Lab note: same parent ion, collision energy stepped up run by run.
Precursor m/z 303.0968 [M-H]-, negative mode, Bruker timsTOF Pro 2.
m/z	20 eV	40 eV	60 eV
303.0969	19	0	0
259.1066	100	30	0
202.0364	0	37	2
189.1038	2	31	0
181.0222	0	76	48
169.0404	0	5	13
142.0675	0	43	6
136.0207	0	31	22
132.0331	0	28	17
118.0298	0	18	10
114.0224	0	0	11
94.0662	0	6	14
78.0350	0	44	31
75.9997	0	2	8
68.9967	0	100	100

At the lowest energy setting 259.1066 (C12H14F3N2O-) is the base peak; at the highest, 68.9967 (CF3-) is.
Question: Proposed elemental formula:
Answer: C13H15F3N2O3
Question: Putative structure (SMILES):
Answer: CCC(C)C(NC(=O)c1ccnc(C(=O)O)c1)C(F)(F)F
